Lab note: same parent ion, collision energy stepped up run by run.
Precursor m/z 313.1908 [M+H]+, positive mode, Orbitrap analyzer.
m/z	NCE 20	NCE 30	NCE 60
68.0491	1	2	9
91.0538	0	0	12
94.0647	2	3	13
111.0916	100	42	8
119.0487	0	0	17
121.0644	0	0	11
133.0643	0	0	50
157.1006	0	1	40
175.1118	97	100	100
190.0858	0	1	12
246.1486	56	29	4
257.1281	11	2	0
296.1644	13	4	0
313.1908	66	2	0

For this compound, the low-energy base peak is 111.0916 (C6H11N2+) and the high-energy base peak is 175.1118 (C12H15O+).
For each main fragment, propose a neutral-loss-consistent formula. 296.1644 C19H22NO2+; 257.1281 C15H17N2O2+; 246.1486 C15H20NO2+; 190.0858 C11H12NO2+; 175.1118 C12H15O+; 157.1006 C12H13+; 133.0643 C9H9O+; 121.0644 C8H9O+
Predicted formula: C19H24N2O2
Proposed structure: CC1(C)CCc2cc(CC(=O)NCCn3cccc3)ccc2O1
